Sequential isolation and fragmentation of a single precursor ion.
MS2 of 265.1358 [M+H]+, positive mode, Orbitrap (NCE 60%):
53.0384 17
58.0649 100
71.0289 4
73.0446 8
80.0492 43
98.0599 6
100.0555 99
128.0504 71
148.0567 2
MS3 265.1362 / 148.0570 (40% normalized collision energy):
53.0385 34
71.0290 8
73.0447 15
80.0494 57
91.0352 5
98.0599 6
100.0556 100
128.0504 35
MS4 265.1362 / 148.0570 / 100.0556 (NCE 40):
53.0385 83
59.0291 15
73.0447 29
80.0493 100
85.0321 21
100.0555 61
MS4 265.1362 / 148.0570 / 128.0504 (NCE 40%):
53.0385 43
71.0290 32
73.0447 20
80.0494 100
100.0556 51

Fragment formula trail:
C11H19F2N2O3+, minus C5H11NO2 gives C6H8F2NO+, minus CHFO gives C5H7FN+
C11H19F2N2O3+, minus C5H11NO2 gives C6H8F2NO+, minus FH gives C6H7FNO+
Determine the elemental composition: C11H18F2N2O3. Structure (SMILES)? O=C(NC(CC)C(=O)OC)C1CCNCC1(F)F.
